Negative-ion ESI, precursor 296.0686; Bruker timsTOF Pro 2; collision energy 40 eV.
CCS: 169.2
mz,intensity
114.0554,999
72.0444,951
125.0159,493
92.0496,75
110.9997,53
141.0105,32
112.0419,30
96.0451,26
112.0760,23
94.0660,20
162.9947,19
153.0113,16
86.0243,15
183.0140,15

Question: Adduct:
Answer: [M-H]-
Question: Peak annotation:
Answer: 125.0159 C7H6Cl-; 114.0554 C5H8NO2-; 110.9997 C6H4Cl-; 92.0496 C6H6N-; 72.0444 C3H6NO-
Question: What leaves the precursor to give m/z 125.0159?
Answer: C7H9NO4
Question: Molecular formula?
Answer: C14H16ClNO4
Question: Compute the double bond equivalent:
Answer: 7
Question: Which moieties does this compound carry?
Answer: carboxylic acid; amide; benzene ring; aryl chloride
Question: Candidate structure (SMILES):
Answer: O=C(O)CN(C(=O)COCc1ccccc1Cl)C1CC1
Question: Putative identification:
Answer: 2-{2-[(2-chlorophenyl)methoxy]-N-cyclopropylacetamido}acetic acid
